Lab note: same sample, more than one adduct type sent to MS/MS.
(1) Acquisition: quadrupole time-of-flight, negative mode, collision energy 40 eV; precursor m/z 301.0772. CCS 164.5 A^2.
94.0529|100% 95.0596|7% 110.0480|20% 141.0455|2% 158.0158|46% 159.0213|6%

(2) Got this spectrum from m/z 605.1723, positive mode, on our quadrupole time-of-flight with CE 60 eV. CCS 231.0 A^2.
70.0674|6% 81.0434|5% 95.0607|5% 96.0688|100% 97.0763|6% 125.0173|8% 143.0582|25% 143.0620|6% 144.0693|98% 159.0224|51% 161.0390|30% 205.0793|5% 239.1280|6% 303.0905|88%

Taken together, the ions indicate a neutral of 302.0845 from 301.0772 as [M-H]-; 302.0825 from 605.1723 as [2M+H]+.
1. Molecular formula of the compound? C14H14N4O2S
2. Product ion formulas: from the [M-H]- precursor, 158.0158 C5H6N2O2S-; 94.0529 C5H6N2-
3. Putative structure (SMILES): Cc1n[nH]c(C)c1S(=O)(=O)N1CCc2ccc(C#N)cc21
4. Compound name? 1-[(3,5-dimethyl-1H-pyrazol-4-yl)sulfonyl]-2,3-dihydro-1H-indole-6-carbonitrile
